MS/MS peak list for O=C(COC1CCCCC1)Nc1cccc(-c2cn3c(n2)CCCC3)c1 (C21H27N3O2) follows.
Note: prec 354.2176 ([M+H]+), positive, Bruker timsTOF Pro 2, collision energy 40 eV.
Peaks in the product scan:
- strong: 272.1400 [C15H18N3O2+]
- medium: 214.1344 [C13H16N3+],226.1344 [C14H16N3+],242.1300 [C14H16N3O+],354.2185 [C21H28N3O2+]
- weak: 83.0857 [C6H11+],224.1186 [C14H14N3+],254.1294 [C15H16N3O+]
Collision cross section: 203.0
